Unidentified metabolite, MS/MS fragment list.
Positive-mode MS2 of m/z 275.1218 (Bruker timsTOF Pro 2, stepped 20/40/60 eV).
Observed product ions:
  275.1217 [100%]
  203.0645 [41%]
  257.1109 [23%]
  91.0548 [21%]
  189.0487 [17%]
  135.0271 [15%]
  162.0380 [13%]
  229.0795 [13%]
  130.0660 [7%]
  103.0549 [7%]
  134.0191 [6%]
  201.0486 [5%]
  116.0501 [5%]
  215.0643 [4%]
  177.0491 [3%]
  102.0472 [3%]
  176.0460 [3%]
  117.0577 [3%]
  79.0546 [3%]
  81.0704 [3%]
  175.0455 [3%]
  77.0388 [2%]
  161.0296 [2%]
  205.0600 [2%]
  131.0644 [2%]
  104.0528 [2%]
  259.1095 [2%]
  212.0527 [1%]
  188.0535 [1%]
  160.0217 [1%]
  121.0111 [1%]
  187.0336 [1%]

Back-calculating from [M+H]+, 275.1218 - 1.0073 yields a neutral mass of 274.1145 Da.
Note: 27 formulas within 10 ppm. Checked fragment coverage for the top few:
C15H18N2OS +2.0 ppm, 97%
C13H20FO3P +4.1 ppm, 68%
C12H16F2N2O3 +5.9 ppm, 70%
C8H15FN8S +7.6 ppm, 86%
C6H17F2N6O2P +9.7 ppm, 80%
With C15H18N2OS, the peak at m/z 257.1109 becomes C15H17N2S+; with C8H15FN8S it stays unassigned.
The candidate C15H18N2OS wins on explained fragment intensity; error +2.0 ppm, RDBE 8.
Breaking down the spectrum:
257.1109 C15H17N2S+, loss of water (H2O)
229.0795 C13H13N2S+, loss of C2H6O
215.0643 C12H11N2S+, loss of C3H8O
203.0645 C11H11N2S+, loss of C4H8O
201.0486 C11H9N2S+, loss of C4H10O
189.0487 C10H9N2S+, loss of C5H10O
177.0491 C9H9N2S+, loss of C6H10O
162.0380 C9H8NS+, loss of C6H11NO
Product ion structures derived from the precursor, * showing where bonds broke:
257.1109 *C1CCCN(c2ncc(-c3ccccc3)s2)CC1
162.0380 *c1ncc(-c2ccccc2)s1
Formula C15H18N2OS - structure OC1CCCN(c2ncc(-c3ccccc3)s2)CC1.
